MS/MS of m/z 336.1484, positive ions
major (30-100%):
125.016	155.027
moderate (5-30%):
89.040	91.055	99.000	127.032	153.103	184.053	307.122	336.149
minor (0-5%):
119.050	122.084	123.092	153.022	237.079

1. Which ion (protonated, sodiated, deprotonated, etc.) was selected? [M+H]+
2. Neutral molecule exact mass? 335.1401
3. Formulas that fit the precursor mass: C12H19F2N5O4 (+1.8 ppm), C16H27Cl2NO2 (-2.3 ppm), C14H25NO6S (+2.6 ppm), C17H22ClN3O2 (+3.2 ppm); 46 CHNOPSFCl formulas within 10 ppm
4. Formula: C17H22ClN3O2
5. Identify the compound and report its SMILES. C1COC(c2ccnn2C)C1CNCc1c(Cl)cccc1OC
6. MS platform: Bruker timsTOF Pro 2
7. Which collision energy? stepped 20/40/60 eV
8. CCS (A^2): 173.7
